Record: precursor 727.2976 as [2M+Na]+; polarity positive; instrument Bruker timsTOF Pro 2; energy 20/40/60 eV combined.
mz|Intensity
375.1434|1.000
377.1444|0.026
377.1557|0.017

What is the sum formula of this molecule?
C19H20N4O3
